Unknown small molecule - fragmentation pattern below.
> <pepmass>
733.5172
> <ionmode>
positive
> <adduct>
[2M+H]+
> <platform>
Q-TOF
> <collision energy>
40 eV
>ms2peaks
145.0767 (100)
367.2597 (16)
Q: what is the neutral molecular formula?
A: C21H30N6
Q: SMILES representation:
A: c12cc(C)ccn1c(CN(C)CC1CCCN(C)C1c1cnn(C)c1)cn2
